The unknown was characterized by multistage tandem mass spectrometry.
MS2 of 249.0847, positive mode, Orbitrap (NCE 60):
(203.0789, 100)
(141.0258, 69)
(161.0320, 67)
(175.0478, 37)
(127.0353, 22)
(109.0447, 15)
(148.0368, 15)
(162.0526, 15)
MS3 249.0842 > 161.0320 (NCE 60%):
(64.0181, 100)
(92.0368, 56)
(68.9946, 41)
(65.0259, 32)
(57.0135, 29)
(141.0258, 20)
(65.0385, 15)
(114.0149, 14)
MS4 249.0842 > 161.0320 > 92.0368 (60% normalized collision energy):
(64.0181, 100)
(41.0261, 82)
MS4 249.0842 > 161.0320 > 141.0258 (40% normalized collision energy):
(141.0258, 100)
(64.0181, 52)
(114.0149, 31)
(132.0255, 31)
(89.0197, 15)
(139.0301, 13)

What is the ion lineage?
C10H12F3N2O2+ -(C4H8O2)-> C6H4F3N2+ -(CF3)-> C5H4N2+
C10H12F3N2O2+ -(C4H8O2)-> C6H4F3N2+ -(FH)-> C6H3F2N2+
Note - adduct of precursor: [M+H]+. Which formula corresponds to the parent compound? C10H11F3N2O2. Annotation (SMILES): O=C(O)Cn1nc(C(F)(F)F)c2c1CCCC2.
